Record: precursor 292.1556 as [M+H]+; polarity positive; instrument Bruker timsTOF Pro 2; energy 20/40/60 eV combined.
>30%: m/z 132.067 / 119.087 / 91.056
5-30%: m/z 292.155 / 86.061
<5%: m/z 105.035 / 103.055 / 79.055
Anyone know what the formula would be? C16H21NO4
Predicted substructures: carboxylic acid, amide, benzene ring, morpholine
Molecular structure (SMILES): CC(C)(CC(=O)N1CCOCC1C(=O)O)c1ccccc1
